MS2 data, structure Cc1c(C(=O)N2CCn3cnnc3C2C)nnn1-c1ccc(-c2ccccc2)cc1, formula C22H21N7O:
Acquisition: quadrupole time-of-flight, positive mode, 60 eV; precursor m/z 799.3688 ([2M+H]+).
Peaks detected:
mz 194.097 intensity 11; mz 262.098 intensity 7; mz 305.140 intensity 15; mz 400.190 intensity 100
Ion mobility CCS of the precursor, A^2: 289.8
